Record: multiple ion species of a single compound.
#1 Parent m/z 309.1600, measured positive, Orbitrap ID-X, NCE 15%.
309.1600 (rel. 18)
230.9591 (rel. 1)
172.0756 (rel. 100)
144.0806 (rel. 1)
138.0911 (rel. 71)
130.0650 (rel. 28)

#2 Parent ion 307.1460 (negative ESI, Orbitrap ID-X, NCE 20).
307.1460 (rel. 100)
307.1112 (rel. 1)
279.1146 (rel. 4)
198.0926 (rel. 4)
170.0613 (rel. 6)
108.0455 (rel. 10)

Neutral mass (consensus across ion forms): 308.1527 from 309.1600 as [M+H]+; 308.1533 from 307.1460 as [M-H]-
Q: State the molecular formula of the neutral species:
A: C19H20N2O2
Q: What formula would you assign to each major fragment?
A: from the [M-H]- precursor, 279.1146 C17H15N2O2-, 170.0613 C11H8NO-, 108.0455 C6H6NO-
Q: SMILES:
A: CCOc1ccccc1NC(=O)CCc1cccc2[nH]ccc12
Q: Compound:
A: N-(2-ETHOXYPHENYL)-3-(1H-INDOL-4-YL)PROPANAMIDE
